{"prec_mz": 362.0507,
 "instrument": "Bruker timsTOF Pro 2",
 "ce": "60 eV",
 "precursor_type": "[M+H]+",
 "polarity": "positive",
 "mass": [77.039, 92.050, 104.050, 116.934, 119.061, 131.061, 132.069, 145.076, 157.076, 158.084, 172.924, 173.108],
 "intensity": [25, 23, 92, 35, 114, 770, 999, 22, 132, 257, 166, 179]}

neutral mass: 361.0426
precursor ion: C16H17BrN3O2+
diagnostic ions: 77.039 = phenyl
formula: C16H16BrN3O2
groups: amide; benzene ring; furan; imidazole; aryl bromide
smiles: [nH]1c(C(CCC)NC(=O)c2ccc(Br)o2)nc2ccccc12
